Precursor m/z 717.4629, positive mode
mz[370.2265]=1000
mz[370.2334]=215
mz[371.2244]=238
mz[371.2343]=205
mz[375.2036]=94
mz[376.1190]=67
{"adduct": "[2M+Na]+", "neutral_mass": "347.2373", "formula": "C20H30FN3O", "fragments": "370.2265 C20H30FN3NaO+", "instrument": "Bruker timsTOF Pro 2", "collision_energy": "40 eV", "ccs": "268.9"}
